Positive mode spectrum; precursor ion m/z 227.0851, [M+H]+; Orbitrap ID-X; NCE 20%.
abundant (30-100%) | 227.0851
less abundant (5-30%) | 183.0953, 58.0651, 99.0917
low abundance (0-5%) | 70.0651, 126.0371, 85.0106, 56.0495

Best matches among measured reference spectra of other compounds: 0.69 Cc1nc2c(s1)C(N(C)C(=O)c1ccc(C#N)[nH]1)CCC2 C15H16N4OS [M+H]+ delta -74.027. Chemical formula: C10H14N2O2S. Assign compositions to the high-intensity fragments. 183.0953 C9H15N2S+, 99.0917 C5H11N2+, 58.0651 C3H8N+. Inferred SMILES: C1CN(C)CCN1c1ccc(C(=O)O)s1.
